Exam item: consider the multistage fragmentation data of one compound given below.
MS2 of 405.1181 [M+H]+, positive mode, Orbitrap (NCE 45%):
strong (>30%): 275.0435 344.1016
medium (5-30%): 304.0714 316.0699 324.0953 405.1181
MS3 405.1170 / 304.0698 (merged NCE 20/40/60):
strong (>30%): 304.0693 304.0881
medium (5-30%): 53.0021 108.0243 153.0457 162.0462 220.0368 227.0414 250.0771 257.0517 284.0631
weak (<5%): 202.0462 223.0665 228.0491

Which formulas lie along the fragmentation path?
C19H16F3N4O3+, minus C4H7NO2 gives C15H9F3N3O+
- What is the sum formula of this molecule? C19H15F3N4O3
- So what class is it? Organoheterocyclic compounds > Diazanaphthalenes > Naphthyridines
- Canonical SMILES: Fc1cc2c(=O)c(C(=O)O)cn(-c3ccc(F)cc3F)c2nc1N1CCC(N)C1
- Proper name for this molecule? Tosufloxacin
